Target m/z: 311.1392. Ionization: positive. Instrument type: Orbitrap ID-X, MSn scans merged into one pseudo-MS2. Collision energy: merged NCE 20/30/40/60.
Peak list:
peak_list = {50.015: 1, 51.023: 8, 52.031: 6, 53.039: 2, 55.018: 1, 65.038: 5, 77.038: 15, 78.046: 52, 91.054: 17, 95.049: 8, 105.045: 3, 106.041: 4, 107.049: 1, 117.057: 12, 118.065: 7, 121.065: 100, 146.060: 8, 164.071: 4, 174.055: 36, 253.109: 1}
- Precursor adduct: [M+H]+
- Which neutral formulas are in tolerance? C18H18N2O3 (+0.6 ppm), C11H18N8OS (-1.6 ppm), C6H18F4N8S (+2.6 ppm), C13H18F4N2O2 (+4.8 ppm); 21 CHNOPSFCl formulas within 5 ppm
- What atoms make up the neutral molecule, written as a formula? C18H18N2O3
- Annotated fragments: 174.055 C10H8NO2+; 121.065 C8H9O+; 78.046 C6H6+
- What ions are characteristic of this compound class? 121.065 = methoxybenzyl, 91.054 = benzyl/tropylium, 77.038 = phenyl
- Tentative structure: c1(CNC(=O)c2ccc3c(c2)CC(=O)N3C)ccc(OC)cc1
- Name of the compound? N-[(4-METHOXYPHENYL)METHYL]-1-METHYL-2-OXO-2,3-DIHYDRO-1H-INDOLE-5-CARBOXAMIDE
